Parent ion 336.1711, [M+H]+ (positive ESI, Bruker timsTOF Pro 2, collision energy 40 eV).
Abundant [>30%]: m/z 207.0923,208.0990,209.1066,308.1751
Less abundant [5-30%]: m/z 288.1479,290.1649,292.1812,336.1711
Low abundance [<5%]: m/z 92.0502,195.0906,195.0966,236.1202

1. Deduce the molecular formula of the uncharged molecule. C20H21N3O2
2. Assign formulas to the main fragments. 308.1751 C19H22N3O+; 292.1812 C19H22N3+; 290.1649 C19H20N3+; 288.1479 C19H18N3+; 209.1066 C14H13N2+; 208.0990 C14H12N2+; 207.0923 C14H11N2+
3. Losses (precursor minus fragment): CO (carbon monoxide) to 308.1751, CO2 (carbon dioxide) to 292.1812, CH2O2 (formic acid (or H2O + CO)) to 290.1649
4. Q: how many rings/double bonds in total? 12
5. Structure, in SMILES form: c1ccc2c(c1)ncn2-c1ccc(CN2CCCCC2C(=O)O)cc1
